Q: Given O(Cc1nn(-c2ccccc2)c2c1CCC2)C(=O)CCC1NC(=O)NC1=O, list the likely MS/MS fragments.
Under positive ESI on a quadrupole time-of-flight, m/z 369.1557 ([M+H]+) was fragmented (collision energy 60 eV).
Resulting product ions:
(77.0393,33) C6H5+
(117.0580,40)
(130.0662,30)
(156.0809,82)
(168.0789,20)
(170.0969,24)
(197.1084,100) C13H13N2+
Ion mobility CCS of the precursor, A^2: 184.9
